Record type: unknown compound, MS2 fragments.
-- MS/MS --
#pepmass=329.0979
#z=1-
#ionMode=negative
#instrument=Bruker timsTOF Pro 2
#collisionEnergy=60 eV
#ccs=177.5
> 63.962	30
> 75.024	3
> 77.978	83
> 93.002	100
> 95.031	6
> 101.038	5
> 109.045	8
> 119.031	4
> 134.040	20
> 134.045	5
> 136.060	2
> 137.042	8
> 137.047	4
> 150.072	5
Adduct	[M-H]-
Precursor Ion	C14H18FN2O4S-
Formula	C14H19FN2O4S
Groups	urea; benzene ring; morpholine; aryl fluoride
Smiles	CS(=O)(=O)CCNC(=O)N1CCOC(c2cccc(F)c2)C1
